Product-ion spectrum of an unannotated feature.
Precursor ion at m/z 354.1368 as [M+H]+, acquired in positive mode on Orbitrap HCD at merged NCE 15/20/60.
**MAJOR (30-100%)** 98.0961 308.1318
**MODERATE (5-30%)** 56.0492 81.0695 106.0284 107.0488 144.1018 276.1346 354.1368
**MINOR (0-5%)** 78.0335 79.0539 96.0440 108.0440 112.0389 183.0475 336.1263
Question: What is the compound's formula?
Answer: C17H23NO5S
Question: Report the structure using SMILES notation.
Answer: CCS(=O)(=O)c1ccc(CC(=O)NC2(C(=O)O)CCCCC2)cc1
